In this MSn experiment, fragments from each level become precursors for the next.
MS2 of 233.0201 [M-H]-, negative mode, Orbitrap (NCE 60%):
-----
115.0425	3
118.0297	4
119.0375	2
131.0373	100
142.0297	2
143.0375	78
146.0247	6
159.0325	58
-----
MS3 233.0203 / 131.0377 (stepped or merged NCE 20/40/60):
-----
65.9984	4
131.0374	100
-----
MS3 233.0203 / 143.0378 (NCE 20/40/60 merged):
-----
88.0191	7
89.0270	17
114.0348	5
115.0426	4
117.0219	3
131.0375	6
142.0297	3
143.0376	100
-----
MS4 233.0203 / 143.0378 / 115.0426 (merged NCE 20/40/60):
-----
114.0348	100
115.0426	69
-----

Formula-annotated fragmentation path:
C10H5N2O5-, minus CNO4 gives C9H5NO-, minus CO gives C8H5N-
FORMULA: C10H6N2O5
SMILES: c1ccc([N+](=O)[O-])c2[nH]cc(C(=O)O)c(=O)c12
